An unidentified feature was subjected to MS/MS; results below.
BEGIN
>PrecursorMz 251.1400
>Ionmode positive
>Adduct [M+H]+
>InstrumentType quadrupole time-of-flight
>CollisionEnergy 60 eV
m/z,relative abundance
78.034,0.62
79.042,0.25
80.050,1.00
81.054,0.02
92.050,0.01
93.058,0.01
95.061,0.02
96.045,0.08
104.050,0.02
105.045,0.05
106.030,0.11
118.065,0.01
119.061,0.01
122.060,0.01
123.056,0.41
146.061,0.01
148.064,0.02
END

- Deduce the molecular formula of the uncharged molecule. C13H18N2O3
- Compound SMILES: CC(C)(NC(=O)c1cccnc1)C(C)(C)C(=O)O
- Name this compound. 2,2,3-trimethyl-3-[(pyridin-3-yl)formamido]butanoic acid
